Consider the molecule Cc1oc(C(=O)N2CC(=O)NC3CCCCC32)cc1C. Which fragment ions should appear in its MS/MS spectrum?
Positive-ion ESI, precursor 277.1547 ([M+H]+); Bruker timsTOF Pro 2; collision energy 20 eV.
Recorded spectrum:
strong (>30%): 123.0444 [C7H7O2+] 277.1553 [C15H21N2O3+]
medium (5-30%): 98.0968 [C6H12N+] 109.0652 [C7H9O+] 153.1026 [C8H13N2O+] 181.0977 [C9H13N2O2+] 220.1344 [C13H18NO2+] 249.1601 [C14H21N2O2+]
weak (<5%): 110.0967 [C7H12N+] 231.1502 [C14H19N2O+]
CCS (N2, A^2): 167.6
